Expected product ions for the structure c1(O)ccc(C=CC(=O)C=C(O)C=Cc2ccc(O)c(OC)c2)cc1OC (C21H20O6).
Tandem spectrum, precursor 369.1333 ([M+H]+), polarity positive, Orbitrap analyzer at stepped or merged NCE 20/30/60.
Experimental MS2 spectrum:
89.038 | 160 (C7H5+)
117.033 | 507 (C8H5O+)
134.036 | 38 (C8H6O2+)
136.052 | 54 (C8H8O2+)
137.060 | 32 (C8H9O2+)
145.028 | 642 (C9H5O2+)
146.036 | 47 (C9H6O2+)
149.060 | 154 (C9H9O2+)
151.039 | 50
151.075 | 108 (C9H11O2+)
161.060 | 167 (C10H9O2+)
175.075 | 142 (C11H11O2+)
177.055 | 999 (C10H9O3+)
219.065 | 69 (C12H11O4+)
225.091 | 33
245.081 | 136 (C14H13O4+)
253.086 | 140
285.112 | 519
299.128 | 35
369.133 | 141 (C21H21O6+)
